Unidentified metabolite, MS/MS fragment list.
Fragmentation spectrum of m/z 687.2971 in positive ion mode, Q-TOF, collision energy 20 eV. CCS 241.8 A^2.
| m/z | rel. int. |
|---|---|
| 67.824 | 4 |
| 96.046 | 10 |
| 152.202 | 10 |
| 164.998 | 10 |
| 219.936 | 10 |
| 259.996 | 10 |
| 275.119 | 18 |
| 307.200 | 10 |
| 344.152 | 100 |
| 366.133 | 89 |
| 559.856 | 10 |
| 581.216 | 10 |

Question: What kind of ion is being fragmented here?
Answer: [2M+H]+
Question: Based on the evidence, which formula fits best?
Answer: C17H18FN5O2
Question: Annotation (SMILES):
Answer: O=C1CCc2cc(C(=O)N3CCCC3Cn3ccnn3)c(F)cc2N1
